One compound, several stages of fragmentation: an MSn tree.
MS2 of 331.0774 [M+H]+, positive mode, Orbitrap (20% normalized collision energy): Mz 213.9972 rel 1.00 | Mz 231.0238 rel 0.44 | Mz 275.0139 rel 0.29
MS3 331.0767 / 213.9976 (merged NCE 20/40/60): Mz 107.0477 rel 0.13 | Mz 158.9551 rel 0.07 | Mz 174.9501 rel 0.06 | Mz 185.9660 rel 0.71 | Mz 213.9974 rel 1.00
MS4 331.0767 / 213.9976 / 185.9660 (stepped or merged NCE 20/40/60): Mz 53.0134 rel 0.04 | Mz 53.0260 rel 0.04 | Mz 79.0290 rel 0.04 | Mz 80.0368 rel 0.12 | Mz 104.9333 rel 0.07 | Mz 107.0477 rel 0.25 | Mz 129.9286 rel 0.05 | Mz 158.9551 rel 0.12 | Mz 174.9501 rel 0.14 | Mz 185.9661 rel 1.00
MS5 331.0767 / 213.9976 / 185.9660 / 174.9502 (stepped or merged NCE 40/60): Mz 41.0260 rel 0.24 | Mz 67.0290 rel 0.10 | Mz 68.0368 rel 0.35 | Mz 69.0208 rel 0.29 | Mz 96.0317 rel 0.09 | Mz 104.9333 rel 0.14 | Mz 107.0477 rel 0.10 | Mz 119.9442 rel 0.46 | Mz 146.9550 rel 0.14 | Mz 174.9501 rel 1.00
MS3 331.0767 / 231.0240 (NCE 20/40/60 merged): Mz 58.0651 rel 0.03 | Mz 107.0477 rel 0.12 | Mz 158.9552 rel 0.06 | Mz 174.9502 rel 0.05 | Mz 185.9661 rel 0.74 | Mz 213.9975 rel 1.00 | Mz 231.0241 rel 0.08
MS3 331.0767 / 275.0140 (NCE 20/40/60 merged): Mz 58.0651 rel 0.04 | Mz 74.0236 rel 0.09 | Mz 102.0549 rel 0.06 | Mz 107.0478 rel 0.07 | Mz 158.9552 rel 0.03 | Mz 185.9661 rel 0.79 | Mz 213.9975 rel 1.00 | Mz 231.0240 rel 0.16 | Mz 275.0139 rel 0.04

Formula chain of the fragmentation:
C12H20BrN4O2+, minus C5H11NO2 gives C7H9BrN3+, minus C2H4 gives C5H5BrN3+
C12H20BrN4O2+, minus C5H8O2 gives C7H12BrN4+
C12H20BrN4O2+, minus C4H8 gives C8H12BrN4O2+
{"formula": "C12H19BrN4O2", "smiles": "CC(C)(C)OC(=O)NCCCNc1ncc(Br)cn1"}
